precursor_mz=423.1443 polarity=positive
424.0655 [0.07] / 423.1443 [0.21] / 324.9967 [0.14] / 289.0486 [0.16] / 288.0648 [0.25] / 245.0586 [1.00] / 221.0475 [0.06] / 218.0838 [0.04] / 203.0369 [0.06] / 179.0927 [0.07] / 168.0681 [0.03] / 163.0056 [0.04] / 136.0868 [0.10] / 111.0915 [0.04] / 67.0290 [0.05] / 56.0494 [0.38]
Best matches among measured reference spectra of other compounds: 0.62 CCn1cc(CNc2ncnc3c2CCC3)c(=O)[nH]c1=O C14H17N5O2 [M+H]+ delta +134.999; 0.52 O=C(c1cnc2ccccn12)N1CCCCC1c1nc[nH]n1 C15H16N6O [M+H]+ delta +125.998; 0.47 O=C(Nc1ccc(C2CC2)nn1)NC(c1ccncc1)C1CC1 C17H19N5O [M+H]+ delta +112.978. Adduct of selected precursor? [M+H]+. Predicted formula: C20H19ClN8O. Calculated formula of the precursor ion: C20H20ClN8O+. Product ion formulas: 288.0648 C13H11ClN5O+, 245.0586 C12H10ClN4+, 136.0868 C7H10N3+. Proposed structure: Cc1nn(C)c(C)c1C=NNC(=O)c1nc2nc(-c3ccc(Cl)cc3)cc(C)n2n1. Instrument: Orbitrap ID-X. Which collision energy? NCE 20/30/60 merged.
